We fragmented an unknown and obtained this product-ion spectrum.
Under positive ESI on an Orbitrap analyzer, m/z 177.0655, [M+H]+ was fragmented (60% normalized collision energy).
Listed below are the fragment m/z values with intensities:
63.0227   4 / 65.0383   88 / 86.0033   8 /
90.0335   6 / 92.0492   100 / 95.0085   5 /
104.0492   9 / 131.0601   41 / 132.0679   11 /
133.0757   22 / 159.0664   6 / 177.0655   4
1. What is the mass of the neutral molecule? 176.0586
2. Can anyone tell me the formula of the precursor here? C9H9N2O2+
3. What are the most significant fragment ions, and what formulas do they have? 133.0757 C8H9N2+, 132.0679 C8H8N2+, 131.0601 C8H7N2+
4. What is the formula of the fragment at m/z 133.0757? C8H9N2+
5. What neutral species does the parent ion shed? CO2 (carbon dioxide) to 133.0757, CH2O2 (formic acid (or H2O + CO)) to 131.0601
6. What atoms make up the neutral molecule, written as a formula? C9H8N2O2
7. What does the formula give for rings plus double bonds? 7
8. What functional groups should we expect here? carboxylic acid, benzene ring, imidazole
9. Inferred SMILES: Cc1nc2ccc(C(=O)O)cc2[nH]1
